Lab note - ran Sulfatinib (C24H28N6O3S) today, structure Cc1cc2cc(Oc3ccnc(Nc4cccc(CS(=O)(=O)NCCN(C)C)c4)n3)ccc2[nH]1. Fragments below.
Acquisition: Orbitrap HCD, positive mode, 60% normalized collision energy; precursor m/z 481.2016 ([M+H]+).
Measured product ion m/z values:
ProductMz  Relative  label
260.118  1000
160.076  362
329.140  276  C20H17N4O+
72.081  133  C4H10N+
235.123  131
70.029  96
146.060  85  C9H8NO+
171.055  77  C10H7N2O+
224.082  59  C13H10N3O+
185.071  51  C11H9N2O+
236.082  47
130.065  41  C9H8N+
